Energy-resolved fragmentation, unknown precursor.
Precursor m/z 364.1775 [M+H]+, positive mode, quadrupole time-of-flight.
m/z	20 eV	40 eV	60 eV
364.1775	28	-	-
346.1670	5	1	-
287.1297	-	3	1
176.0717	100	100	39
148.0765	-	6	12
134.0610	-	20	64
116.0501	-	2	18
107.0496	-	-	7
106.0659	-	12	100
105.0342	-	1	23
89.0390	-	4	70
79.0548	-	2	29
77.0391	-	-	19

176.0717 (C10H10NO2+) rules the low-energy spectrum, and 106.0659 (C7H8N+) rules the high-energy one.
Fragments	176.0717 C10H10NO2+, 148.0765 C9H10NO+, 134.0610 C8H8NO+, 116.0501 C8H6N+, 106.0659 C7H8N+, 105.0342 C7H5O+, 89.0390 C7H5+, 79.0548 C6H7+
Formula	C20H21N5O2
Smiles	CCc1n[nH]c(-c2ccccc2NC(=O)c2ccc(CNC(C)=O)cc2)n1
